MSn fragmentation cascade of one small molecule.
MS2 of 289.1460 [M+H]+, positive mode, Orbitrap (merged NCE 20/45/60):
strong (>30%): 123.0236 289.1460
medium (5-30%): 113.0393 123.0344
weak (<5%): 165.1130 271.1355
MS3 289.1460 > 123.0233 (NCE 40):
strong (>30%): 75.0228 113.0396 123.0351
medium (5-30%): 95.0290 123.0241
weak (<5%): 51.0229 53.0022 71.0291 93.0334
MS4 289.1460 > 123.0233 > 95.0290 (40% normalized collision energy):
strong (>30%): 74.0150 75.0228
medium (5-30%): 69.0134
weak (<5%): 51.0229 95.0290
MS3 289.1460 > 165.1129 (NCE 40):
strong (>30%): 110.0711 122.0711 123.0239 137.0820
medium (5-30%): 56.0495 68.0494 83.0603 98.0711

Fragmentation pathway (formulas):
C15H18FN4O+ -(C7H5FO)-> C8H13N4+
FORMULA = C15H17FN4O
SMILES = Cn1ccnc1N1CCN(C(=O)c2ccc(F)cc2)CC1
